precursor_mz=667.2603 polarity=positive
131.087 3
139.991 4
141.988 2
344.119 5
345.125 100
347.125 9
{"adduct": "[2M+Na]+", "formula": "C16H22N2O3S", "smiles": "O=S(C)(=O)N1CCCC1C(=O)NC1CCCc2ccccc21", "instrument": "Bruker timsTOF Pro 2", "collision_energy": "60 eV", "ccs": "248.8"}
